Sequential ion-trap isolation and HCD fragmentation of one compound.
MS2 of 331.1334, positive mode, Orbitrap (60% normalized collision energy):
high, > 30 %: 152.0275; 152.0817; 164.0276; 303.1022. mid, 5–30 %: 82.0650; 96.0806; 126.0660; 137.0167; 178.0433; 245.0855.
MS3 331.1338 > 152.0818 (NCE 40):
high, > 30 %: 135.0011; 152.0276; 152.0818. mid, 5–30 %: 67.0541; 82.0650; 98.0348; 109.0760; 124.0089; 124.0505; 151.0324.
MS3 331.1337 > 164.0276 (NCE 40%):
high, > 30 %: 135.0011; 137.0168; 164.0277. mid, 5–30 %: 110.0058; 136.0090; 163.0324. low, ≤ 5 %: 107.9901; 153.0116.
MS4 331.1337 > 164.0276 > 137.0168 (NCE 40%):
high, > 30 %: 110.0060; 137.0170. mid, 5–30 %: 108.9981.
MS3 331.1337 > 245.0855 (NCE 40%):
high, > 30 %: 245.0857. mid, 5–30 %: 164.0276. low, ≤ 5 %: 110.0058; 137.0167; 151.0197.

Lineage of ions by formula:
C15H19N6OS+ -(C8H9N3S)-> C7H10N3O+
C15H19N6OS+ -(C8H13N3O)-> C7H6N3S+ -(CHN)-> C6H5N2S+
Adduct	[M+H]+
Formula	C15H18N6OS
Smiles	CCn1c(C2CCN(c3ncnc4ccsc34)CC2)n[nH]c1=O
